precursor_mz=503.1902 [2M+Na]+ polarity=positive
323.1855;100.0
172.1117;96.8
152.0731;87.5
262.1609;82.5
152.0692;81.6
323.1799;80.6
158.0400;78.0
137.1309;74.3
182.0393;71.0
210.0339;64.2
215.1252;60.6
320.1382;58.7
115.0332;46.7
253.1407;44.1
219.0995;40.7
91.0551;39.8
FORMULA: C13H12N4O
FRAGMENTS: 91.0551 C7H7+
DIAGNOSTIC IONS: 91.0551 = benzyl/tropylium
SMILES: COCc1cccc(Nc2cncc(C#N)n2)c1
INSTRUMENT: Bruker timsTOF Pro 2
COLLISION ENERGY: stepped 20/40/60 eV
CCS: 221.9
